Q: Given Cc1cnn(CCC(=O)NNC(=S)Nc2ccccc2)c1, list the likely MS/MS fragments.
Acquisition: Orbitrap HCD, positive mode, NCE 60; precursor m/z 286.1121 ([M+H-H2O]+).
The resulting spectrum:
43.029 | 65 <CH3N2+> / 54.034 | 92 <C3H4N+> / 69.044 | 97 <C3H5N2+> / 92.049 | 173 <C6H6N+> / 93.057 | 193 <C6H7N+> / 106.065 | 68
109.010 | 202 / 111.001 | 89 <C4H3N2S+> / 117.044 | 135 <C7H5N2+> / 118.052 | 68 <C7H6N2+> / 119.060 | 98 <C7H7N2+> / 130.065 | 102
136.021 | 253 <C7H6NS+> / 145.076 | 161 / 151.032 | 61 <C7H7N2S+> / 204.059 | 999 <C10H10N3S+>
